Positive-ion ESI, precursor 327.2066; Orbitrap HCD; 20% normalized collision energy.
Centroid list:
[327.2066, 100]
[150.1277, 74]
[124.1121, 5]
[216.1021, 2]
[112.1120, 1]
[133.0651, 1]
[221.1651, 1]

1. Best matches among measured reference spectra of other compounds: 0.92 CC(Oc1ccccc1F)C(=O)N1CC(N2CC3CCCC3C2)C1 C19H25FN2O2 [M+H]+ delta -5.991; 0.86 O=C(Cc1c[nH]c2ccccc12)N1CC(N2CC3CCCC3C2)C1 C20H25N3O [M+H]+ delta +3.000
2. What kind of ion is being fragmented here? [M+H]+
3. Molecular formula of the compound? C20H26N2O2
4. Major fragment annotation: 150.1277 C10H16N+, 124.1121 C8H14N+
5. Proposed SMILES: O=C(C1CCc2ccccc2O1)N1CC(N2CC3CCCC3C2)C1
